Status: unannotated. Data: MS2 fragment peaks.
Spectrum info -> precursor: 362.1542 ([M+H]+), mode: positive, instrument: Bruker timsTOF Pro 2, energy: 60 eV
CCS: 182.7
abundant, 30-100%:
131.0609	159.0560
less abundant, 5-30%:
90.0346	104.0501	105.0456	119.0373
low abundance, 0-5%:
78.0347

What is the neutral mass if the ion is [M+H]+? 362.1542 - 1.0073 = 361.1469 Da.
78 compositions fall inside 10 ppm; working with C18H23N3O3S (+2.5 ppm; RDBE 9).
Main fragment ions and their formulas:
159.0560 C9H7N2O+, loss of C9H17NO2S
131.0609 C8H7N2+, loss of C10H17NO3S
Identified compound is 4-{3-methylimidazo[1,5-a]pyridine-1-carbonyl}-1lambda6-thia-4-azaspiro[5.5]undecane-1,1-dione; C18H23N3O3S; Cc1nc(C(=O)N2CCS(=O)(=O)C3(CCCCC3)C2)c2ccccn12
